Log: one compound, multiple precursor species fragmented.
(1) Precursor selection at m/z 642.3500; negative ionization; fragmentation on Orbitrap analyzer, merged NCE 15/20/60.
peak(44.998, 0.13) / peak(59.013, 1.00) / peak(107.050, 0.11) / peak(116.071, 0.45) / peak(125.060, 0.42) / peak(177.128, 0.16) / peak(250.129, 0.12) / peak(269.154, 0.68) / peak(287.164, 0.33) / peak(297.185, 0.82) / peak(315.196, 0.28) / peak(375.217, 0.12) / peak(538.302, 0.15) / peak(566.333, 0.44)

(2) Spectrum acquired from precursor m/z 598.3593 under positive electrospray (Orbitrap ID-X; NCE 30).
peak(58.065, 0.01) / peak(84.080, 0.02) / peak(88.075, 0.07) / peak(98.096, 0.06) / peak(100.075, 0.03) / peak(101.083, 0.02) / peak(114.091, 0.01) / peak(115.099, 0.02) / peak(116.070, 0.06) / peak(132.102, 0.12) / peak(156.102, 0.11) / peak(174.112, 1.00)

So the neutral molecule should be 597.3518 from 642.3500 as [M+HCOO]-; 597.3520 from 598.3593 as [M+H]+.
Q: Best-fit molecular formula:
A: C31H51NO10
Q: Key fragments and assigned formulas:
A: from the [M+H]+ precursor, 174.112 C8H16NO3+; 156.102 C8H14NO2+; 132.102 C6H14NO2+; 98.096 C6H12N+; 88.075 C4H10NO+
Q: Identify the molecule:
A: Mycaminosyltylonolide
Q: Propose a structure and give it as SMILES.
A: CCC1OC(=O)CC(O)C(C)C(OC2OC(C)C(O)C(N(C)C)C2O)C(CC=O)CC(C)C(=O)C=CC(C)=CC1CO
